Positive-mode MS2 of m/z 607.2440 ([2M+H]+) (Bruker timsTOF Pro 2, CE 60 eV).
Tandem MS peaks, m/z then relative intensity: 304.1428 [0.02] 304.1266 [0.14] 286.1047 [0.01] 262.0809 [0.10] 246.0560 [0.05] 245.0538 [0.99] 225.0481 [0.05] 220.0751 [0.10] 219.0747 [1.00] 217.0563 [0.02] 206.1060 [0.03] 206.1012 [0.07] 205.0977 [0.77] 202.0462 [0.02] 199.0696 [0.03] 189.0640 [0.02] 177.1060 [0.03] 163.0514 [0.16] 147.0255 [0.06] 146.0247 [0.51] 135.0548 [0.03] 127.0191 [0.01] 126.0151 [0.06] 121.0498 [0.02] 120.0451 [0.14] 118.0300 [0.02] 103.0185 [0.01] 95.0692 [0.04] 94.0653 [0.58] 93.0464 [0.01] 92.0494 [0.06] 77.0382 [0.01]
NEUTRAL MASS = 303.1195
PRECURSOR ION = C26H33F6N6O4+
FRAGMENTS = 245.0538 C10H8F3N2O2+; 205.0977 C11H13N2O2+; 94.0653 C6H8N+
FORMULA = C13H16F3N3O2
GROUPS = amide; urea; benzene ring; trifluoromethyl
SMILES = CC(C)NC(=O)Nc1cccc(C(=O)NCC(F)(F)F)c1
